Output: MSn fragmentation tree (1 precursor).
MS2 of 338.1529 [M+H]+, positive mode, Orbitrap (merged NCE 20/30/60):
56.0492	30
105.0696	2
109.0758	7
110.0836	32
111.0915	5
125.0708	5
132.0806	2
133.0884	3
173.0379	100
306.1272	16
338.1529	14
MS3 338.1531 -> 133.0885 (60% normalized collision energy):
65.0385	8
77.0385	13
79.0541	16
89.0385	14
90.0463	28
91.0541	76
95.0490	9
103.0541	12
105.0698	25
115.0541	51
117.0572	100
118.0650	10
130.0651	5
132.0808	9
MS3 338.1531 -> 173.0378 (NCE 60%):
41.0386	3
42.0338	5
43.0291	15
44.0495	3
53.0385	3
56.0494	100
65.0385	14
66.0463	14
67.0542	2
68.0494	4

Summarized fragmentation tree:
C16H24N3O3S+ -(C7H13N2O3S)-> C9H11N+
C16H24N3O3S+ -(C10H15NO)-> C6H9N2O2S+
Q: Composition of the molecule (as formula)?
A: C16H23N3O3S
Q: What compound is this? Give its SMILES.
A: COC(CNS(=O)(=O)c1c(C)nn(C)c1C)c1ccccc1C
